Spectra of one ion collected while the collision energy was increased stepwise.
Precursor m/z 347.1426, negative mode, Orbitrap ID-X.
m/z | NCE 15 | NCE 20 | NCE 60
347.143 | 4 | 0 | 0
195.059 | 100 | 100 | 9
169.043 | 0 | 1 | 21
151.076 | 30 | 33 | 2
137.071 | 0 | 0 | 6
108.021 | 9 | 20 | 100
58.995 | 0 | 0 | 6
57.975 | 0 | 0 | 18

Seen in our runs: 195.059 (C9H11N2OS-) tops the low-energy scan, 108.021 (C6H4O2-) tops the high-energy scan.
ADDUCT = [M-H]-
FORMULA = C18H24N2O3S
SMILES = CCc1c(C)[nH]c(SCCOc2ccc(OC(C)C)cc2)nc1=O
